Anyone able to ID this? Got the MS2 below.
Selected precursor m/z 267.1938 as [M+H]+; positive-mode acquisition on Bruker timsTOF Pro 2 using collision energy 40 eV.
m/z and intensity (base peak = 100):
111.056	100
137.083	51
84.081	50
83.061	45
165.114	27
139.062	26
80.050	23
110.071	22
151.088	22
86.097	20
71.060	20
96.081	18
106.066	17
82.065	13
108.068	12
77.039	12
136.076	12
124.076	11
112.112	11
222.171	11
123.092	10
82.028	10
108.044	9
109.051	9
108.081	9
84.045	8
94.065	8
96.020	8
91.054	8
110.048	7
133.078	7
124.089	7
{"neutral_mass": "266.1855", "precursor_ion": "C12H23N6O+", "fragments": "165.114 C8H13N4+; 137.083 C6H9N4+; 111.056 C5H7N2O+; 84.081 C5H10N+; 83.061 C4H7N2+", "formula": "C12H22N6O", "rdbe": "5", "groups": "amide; primary amine; tertiary amine", "smiles": "CN(C)C(CNC(=O)c1cn(CCN)nn1)C1CC1", "name": "1-(2-aminoethyl)-N-[2-cyclopropyl-2-(dimethylamino)ethyl]-1H-1,2,3-triazole-4-carboxamide"}
